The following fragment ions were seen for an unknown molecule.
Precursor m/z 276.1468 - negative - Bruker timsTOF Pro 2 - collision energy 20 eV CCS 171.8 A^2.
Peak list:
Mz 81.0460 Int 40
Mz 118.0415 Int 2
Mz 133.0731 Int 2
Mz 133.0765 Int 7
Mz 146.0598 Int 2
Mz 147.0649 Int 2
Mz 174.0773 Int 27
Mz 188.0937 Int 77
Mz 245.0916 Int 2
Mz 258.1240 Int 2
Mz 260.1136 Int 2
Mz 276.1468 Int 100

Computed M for [M-H]-: 276.1468 + 1.0073 = 277.1541
10 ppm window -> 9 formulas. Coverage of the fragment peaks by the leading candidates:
C13H19N5O2 +0.7 ppm, 98%
C10H20FN5O3 -3.4 ppm, 29%
C11H24N3O3P -5.2 ppm, 75%
C12H23NO6 +5.6 ppm, 68%
C11H18F3N5 +9.5 ppm, 31%
C13H19N5O2 accounts for m/z 174.0773 as C8H8N5-, something the runner-up C11H24N3O3P cannot do.
Fragment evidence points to C13H19N5O2; deviation +0.7 ppm, 7 rings plus double bonds.
Key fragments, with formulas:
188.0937 C9H10N5-, loss of C4H8O2
174.0773 C8H8N5-, loss of C5H10O2
81.0460 C4H5N2-, loss of C9H13N3O2
Proposed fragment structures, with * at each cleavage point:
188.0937 *CNc1ccc(-n2ccc(C)n2)nn1
174.0773 *Nc1ccc(-n2ccc(C)n2)nn1
81.0460 *n1ccc(C)n1
Spectrum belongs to 1-methoxy-2-methyl-3-{[6-(3-methyl-1H-pyrazol-1-yl)pyridazin-3-yl]amino}propan-2-ol (C13H19N5O2); structure given as c1cc(NCC(C)(O)COC)nnc1-n1ccc(C)n1.
